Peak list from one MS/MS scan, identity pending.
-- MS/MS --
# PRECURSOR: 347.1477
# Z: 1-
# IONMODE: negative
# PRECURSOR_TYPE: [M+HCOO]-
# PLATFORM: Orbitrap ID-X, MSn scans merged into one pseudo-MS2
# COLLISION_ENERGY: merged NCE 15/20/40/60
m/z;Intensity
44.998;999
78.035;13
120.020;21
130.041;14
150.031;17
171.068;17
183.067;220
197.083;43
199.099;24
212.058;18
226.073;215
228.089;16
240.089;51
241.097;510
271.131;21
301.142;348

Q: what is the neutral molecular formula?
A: C14H18N6O2
Q: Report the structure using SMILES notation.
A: CCn1nccc1CN(CCO)c1ncnc2onc(C)c12
